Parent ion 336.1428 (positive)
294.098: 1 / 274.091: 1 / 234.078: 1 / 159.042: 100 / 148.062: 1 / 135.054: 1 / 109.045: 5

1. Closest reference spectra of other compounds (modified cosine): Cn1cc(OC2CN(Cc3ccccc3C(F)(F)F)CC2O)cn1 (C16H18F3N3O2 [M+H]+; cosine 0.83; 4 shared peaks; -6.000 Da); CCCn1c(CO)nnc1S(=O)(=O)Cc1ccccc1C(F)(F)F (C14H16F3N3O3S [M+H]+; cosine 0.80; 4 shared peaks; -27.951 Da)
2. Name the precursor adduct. [M+H]+
3. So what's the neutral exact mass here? 335.1358
4. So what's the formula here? C16H16F3N5
5. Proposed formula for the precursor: C16H17F3N5+
6. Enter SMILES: c1(CNc2ncnc3c2ncn3C(C)C)cccc(C(F)(F)F)c1
7. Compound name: Longdaysin
8. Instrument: Orbitrap ID-X
9. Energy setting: 60% (normalized)
